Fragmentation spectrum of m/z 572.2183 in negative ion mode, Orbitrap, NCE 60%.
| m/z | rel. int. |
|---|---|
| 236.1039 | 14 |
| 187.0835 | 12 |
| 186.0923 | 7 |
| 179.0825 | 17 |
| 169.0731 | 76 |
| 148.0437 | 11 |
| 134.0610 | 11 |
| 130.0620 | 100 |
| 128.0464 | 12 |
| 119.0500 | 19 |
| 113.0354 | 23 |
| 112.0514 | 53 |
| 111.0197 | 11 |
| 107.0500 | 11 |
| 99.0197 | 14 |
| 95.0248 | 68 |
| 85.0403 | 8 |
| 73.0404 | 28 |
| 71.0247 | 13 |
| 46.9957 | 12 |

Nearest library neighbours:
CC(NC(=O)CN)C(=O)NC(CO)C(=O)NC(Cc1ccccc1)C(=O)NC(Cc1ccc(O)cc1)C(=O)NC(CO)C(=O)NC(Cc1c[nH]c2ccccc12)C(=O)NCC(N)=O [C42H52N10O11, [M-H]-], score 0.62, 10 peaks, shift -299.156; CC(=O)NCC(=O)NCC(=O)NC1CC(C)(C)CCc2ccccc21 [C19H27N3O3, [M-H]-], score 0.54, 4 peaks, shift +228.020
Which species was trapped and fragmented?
[M-H]-
Neutral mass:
573.2257
Which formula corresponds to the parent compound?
C27H35N5O7S
Pathway/superclass/class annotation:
Amino acids and Peptides / Small peptides
What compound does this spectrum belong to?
MET-enkephalin
Candidate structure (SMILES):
CSCCC(NC(=O)C(Cc1ccccc1)NC(=O)CNC(=O)CNC(=O)C(N)Cc1ccc(O)cc1)C(=O)O
Detected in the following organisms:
Mytilus edulis
